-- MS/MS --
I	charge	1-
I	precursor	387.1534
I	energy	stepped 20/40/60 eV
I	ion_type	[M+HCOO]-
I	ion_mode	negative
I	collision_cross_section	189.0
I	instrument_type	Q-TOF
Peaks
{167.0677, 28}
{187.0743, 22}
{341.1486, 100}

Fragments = 341.1486 C17H20F3N2O2-, 187.0743 C10H10F3-, 167.0677 C10H9F2-
Neutral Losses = CH2O2 (formic acid from the adduct) to 341.1486
Formula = C17H21F3N2O2
Smiles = CC(C)(CNC(=O)C1CCNC(=O)C1)c1ccc(C(F)(F)F)cc1
